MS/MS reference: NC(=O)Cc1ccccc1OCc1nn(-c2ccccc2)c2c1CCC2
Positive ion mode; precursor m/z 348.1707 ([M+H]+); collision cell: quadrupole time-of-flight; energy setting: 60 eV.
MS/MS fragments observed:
77.040 516 C6H5+
104.051 238 C7H6N+
117.058 583 C8H7N+
128.050 244 C9H6N+
130.066 412 C9H8N+
155.067 276
156.081 999
168.078 265
170.097 298
182.085 215 C12H10N2+
197.108 874 C13H13N2+
Collision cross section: 182.0
